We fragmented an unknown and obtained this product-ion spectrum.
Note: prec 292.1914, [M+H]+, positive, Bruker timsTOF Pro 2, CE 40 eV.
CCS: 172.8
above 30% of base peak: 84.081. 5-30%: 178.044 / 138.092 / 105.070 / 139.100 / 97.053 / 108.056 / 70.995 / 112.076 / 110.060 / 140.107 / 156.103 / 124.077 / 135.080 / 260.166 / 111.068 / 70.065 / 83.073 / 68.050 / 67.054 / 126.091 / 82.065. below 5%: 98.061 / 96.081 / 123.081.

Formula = C17H25NO3
Groups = amide, methoxy, benzene ring, piperidine
Smiles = COCCC(=O)N1CCC(Oc2c(C)cccc2C)CC1
